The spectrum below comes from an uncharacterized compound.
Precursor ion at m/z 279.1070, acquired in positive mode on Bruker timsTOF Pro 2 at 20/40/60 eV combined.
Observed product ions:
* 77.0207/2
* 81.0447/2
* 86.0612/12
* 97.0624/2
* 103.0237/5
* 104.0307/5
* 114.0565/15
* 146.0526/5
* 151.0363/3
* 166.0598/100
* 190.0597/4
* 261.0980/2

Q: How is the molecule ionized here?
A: [M+H]+
Q: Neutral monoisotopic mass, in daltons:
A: 278.0991
Q: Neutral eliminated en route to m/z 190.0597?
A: C3H7NO2
Q: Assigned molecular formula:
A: C10H13F3N4O2
Q: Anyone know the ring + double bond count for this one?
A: 5
Q: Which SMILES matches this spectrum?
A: FC(F)(F)c1cc(NC(=O)C(C)NC(C)=O)nn1C
